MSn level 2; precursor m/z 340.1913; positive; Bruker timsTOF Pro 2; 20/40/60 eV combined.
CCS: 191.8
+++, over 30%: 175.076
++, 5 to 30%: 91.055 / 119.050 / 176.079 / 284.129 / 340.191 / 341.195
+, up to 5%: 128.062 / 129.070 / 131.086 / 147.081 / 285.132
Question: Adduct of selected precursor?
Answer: [M+H]+
Question: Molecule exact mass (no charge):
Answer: 339.1834
Question: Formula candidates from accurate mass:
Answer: C18H26FNO4 (-1.7 ppm), C21H25NO3 (+1.7 ppm), C16H25F4NO2 (+5.5 ppm), C15H30ClNO5 (+8.2 ppm); 31 CHNOPSFCl formulas within 10 ppm
Question: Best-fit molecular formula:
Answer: C21H25NO3
Question: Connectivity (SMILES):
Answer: CC(C)(C)c1ccc(O)c(NC(=O)c2cccc(C3CCOC3)c2)c1
